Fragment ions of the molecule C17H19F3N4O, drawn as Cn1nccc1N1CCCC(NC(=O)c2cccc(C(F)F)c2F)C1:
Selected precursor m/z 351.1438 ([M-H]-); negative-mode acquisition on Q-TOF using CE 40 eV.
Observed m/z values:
85.0088; 2 | 105.0150; 9 | 125.0202; 100 | 145.0270; 85
CCS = 183.4
